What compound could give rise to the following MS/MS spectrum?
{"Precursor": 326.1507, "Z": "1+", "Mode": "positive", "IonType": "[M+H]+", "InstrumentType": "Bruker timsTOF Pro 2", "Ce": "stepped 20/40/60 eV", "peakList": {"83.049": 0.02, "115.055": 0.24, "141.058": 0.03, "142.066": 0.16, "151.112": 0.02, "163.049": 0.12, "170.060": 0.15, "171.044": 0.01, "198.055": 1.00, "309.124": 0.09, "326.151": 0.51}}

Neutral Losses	H3N (ammonia) to 309.124
Formula	C18H19N3O3
Groups	amide; benzene ring; pyridine; pyrrolidine
Smiles	NC(=O)CC1CCN(C(=O)c2ncccc2Oc2ccccc2)C1
